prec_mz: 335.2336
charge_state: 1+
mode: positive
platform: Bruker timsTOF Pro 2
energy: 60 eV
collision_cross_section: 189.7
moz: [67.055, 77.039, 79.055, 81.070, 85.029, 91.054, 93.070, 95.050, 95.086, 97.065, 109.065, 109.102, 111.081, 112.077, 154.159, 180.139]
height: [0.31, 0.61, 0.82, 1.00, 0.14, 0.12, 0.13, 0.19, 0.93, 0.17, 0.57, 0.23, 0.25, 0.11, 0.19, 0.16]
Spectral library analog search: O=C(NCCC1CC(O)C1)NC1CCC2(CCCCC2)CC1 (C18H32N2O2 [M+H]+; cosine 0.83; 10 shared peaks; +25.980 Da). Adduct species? [M+H]+. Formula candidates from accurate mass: C19H30N2O3 (+2.0 ppm), C17H27FN6 (-5.4 ppm), C24H30O (-10.0 ppm); 16 CHNOPSFCl formulas within 10 ppm. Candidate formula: C19H30N2O3. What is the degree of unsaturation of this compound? 6. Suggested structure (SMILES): COCC(NC(=O)N1CCC(C2CCCC2)CC1)c1ccc(C)o1. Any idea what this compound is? 4-cyclopentyl-N-[2-methoxy-1-(5-methylfuran-2-yl)ethyl]piperidine-1-carboxamide.
